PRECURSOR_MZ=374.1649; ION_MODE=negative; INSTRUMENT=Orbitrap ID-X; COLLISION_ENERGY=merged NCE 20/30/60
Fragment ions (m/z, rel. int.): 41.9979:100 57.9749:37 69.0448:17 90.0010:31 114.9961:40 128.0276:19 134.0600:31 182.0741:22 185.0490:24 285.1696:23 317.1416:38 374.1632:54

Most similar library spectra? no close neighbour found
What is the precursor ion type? [M-H]-
Formula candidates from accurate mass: C15H29ClF3N3S (-0.3 ppm), C18H25N5O2S (-1.9 ppm), C16H19F2N9 (-2.6 ppm), C18H22F5N3 (-3.2 ppm), C11H30N5O5PS (+4.4 ppm); 35 CHNOPSFCl formulas within 5 ppm
What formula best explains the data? C18H25N5O2S
Deduce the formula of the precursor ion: C18H24N5O2S-
Top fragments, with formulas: 317.1416 C16H21N4OS-, 185.0490 C6H9N4OS-, 134.0600 C8H8NO-, 90.0010 C2H4NOS-, 41.9979 CNO-
Any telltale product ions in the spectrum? 41.9979 = cyanate
Translate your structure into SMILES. C(C)(C)C(NC(=O)c1cccc(C)c1)c1nnc(SCC(N)=O)n1CC
